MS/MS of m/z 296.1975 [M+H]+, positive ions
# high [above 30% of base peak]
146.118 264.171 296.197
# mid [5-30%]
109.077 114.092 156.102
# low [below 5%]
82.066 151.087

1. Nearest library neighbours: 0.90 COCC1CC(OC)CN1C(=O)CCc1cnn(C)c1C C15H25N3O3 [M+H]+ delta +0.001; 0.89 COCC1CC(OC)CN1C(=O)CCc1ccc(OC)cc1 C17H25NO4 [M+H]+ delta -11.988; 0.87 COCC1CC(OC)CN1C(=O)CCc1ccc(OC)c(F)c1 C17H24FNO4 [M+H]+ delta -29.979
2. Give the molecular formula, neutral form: C15H25N3O3
3. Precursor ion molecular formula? C15H26N3O3+
4. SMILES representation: O(C)C1CC(COC)N(C(=O)CCc2c(C)n[nH]c2C)C1
5. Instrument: Bruker timsTOF Pro 2
6. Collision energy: 20 eV
7. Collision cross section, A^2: 165.2
